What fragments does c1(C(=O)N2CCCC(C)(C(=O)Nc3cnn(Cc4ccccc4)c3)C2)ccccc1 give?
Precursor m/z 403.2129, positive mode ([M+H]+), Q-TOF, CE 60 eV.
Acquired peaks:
105.0344 (100, C7H5O+), 91.0554 (52, C7H7+), 77.0398 (28, C6H5+)
Ion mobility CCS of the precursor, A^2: 203.8
